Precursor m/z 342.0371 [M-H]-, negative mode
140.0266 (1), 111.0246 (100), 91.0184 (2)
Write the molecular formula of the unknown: C15H15ClFNO3S
Annotated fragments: 111.0246 C6H4FO-
What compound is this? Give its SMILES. N(c1cc(Cl)ccc1C)S(=O)(=O)CCOc1ccc(F)cc1
Instrument: Orbitrap ID-X
Which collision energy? NCE 60
